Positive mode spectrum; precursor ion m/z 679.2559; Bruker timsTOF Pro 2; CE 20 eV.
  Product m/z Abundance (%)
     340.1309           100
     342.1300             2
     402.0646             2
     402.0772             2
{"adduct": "[2M+H]+", "neutral_mass": "339.1237", "formula": "C17H22ClNO4", "fragments": "340.1309 C17H23ClNO4+"}
